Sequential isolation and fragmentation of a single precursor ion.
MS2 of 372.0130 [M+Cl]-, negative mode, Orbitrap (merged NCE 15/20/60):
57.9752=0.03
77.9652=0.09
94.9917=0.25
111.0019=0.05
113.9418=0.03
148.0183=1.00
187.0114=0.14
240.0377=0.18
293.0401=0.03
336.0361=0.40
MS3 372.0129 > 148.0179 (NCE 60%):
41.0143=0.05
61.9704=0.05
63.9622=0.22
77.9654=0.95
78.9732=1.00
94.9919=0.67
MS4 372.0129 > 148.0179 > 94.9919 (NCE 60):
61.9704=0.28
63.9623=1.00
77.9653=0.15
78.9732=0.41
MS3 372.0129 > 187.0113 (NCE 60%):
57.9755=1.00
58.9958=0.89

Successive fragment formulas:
C8H15ClN7O2S3- -(C5H9ClN4S2)-> C3H6N3O2S- -(C3H3N)-> H3N2O2S-
C8H15ClN7O2S3- -(C3H8ClN3O2S)-> C5H7N4S2-
Write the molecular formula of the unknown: C8H15N7O2S3. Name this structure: famotidine. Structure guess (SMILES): NC(N)=Nc1nc(CSCCC(N)=NS(N)(=O)=O)cs1.
